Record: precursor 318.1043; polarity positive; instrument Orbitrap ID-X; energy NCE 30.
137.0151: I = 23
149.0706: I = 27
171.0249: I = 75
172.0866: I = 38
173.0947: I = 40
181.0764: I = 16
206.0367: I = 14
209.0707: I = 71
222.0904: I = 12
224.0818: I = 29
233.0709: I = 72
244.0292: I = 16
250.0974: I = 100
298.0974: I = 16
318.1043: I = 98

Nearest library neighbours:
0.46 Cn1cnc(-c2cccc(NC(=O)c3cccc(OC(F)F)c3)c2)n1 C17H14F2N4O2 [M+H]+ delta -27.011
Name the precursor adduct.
[M+H]+
Determine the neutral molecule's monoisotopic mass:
317.0976
Candidate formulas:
C16H13F2N3O2 (-1.8 ppm), C9H19NO11 (+3.8 ppm), C11H16FN5O3S (+3.9 ppm), C9H18F3N5S2 (+4.6 ppm), C11H11N9O3 (-4.6 ppm); 31 CHNOPSFCl formulas within 5 ppm
Deduce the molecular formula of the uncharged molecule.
C16H13F2N3O2
Which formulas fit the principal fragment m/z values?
250.0974 C15H12N3O+; 233.0709 C15H9N2O+; 171.0249 C8H5F2O2+
Q: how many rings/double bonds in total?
11
Annotated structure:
Cc1[nH]nc2cc(NC(=O)c3cccc(OC(F)F)c3)ccc12
